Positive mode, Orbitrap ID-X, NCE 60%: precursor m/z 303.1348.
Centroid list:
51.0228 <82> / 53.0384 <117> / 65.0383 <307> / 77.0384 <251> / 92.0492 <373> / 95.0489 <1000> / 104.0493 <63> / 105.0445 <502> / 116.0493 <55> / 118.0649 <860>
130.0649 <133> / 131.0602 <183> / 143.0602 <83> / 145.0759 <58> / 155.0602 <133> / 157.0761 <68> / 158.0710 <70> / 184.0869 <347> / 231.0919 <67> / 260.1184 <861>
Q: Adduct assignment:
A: [M+H]+
Q: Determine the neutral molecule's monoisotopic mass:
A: 302.1280
Q: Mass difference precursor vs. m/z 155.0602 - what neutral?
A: C7H8N4
Q: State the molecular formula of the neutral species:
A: C17H14N6
Q: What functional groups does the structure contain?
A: benzene ring; pyrazole
Q: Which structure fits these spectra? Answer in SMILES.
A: Cc1c(-c2nnnn2-c2ccccc2)cnn1-c1ccccc1
Q: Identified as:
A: 5-(5-methyl-1-phenyl-1H-pyrazol-4-yl)-1-phenyl-1H-tetraazole
